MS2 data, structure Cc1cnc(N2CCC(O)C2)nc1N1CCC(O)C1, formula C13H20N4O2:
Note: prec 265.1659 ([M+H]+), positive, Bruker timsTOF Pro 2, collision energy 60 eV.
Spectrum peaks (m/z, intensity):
95.0605 : 100 C5H7N2+ | 78.0340 : 85 C5H4N+ | 93.0448 : 80 C5H5N2+ | 120.0555 : 68 C6H6N3+ | 109.0399 : 62 | 122.0717 : 58 C6H8N3+ | 134.0719 : 58 C7H8N3+ | 161.0863 : 52
Collision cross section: 163.0
